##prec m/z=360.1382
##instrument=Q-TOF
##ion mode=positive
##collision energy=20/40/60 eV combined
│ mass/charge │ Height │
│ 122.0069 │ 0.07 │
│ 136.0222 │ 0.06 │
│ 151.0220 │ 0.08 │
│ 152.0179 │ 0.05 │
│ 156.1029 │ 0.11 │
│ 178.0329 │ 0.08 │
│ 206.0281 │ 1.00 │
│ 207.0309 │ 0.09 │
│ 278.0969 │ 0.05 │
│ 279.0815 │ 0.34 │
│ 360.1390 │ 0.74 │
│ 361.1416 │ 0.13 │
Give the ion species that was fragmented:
[M+H]+
Neutral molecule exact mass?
359.1304
Molecular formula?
C18H21N3O3S
Notes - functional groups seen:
amide; lactam; thioether; benzene ring
Report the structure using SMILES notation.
O=C1CCSc2ccc(C(=O)N3CC(NC(=O)C4CCC4)C3)cc2N1
